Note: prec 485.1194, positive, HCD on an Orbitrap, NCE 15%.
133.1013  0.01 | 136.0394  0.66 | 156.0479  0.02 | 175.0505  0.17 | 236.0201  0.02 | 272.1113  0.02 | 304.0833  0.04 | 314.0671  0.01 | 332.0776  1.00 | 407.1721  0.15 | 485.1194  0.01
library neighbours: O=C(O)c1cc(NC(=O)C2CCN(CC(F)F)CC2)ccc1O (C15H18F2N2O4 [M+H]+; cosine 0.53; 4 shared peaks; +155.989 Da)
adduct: [M+H]+
formula: C24H24N2O5S2
fragments: 332.0776 C17H18NO2S2+; 304.0833 C16H18NOS2+; 136.0394 C7H6NO2+
class: Benzenoids > Benzene and substituted derivatives > Benzoic acids and derivatives
smiles: Cc1ccc(C=C2SC(=S)N(CCCCCC(=O)Nc3ccc(C(=O)O)c(O)c3)C2=O)cc1
